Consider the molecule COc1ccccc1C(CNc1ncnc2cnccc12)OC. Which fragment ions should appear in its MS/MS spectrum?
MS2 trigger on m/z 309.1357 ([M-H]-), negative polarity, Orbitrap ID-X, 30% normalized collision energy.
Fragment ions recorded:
strong (>30%): 309.1346 277.1084 158.0589
medium (5-30%): 245.0818 190.0487 116.0498
weak (<5%): 145.0510 144.0563
